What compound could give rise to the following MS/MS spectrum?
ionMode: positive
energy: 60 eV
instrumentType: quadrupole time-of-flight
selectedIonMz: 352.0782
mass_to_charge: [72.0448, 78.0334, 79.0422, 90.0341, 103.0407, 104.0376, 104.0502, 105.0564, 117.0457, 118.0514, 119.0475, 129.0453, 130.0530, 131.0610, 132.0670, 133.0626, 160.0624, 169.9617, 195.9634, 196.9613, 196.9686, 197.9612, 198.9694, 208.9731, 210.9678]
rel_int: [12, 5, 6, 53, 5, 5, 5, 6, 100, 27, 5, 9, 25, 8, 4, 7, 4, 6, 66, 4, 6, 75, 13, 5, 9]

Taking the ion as [M+H]+, the neutral mass is 352.0782 - 1.0073 = 351.0709 Da.
Elemental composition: C14H18BrN5O, +4.1 ppm, RDBE 8.
Identify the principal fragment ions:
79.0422 C5H5N+, loss of C9H14BrN4O
78.0334 C5H4N+, loss of C9H15BrN4O
72.0448 C3H6NO+, loss of C11H13BrN4
The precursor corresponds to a C14H18BrN5O species with structure CC(C)(C)CNC(=O)Cn1cc(-c2cncc(Br)c2)nn1.
